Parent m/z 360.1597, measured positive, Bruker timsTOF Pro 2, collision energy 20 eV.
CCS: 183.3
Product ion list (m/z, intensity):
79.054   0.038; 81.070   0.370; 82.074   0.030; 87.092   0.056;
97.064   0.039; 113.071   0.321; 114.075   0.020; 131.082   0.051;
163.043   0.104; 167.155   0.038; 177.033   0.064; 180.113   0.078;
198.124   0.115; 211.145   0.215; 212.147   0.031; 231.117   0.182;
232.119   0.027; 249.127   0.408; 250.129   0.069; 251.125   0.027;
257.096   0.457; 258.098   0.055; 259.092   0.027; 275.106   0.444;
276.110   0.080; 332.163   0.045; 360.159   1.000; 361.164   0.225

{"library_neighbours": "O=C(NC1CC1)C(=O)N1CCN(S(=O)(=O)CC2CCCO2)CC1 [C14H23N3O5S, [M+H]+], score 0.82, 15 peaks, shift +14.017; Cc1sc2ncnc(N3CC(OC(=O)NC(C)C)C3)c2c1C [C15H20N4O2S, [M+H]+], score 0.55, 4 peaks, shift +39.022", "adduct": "[M+H]+", "candidate_formulas": "C10H24Cl2FN9 (+2.4 ppm), C15H25N3O5S (+2.6 ppm), C14H26N5O2PS (-5.7 ppm), C16H26FN3OS2 (+6.4 ppm), C21H20F3NO (+7.6 ppm); 66 CHNOPSFCl formulas within 10 ppm", "formula": "C15H25N3O5S", "rdbe": "5", "smiles": "O=C(NC1CC1)C(=O)N1CCN(S(=O)(=O)CC2CCCCO2)CC1"}
